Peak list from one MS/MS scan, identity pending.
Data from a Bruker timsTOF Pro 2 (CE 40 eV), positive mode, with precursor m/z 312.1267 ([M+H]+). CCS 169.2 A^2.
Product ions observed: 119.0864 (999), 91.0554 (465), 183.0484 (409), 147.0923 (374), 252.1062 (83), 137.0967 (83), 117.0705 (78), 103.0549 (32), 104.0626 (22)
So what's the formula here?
C15H21NO4S
SMILES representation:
CC(C)c1ccc(S(=O)(=O)N2CCCC2CC(=O)O)cc1
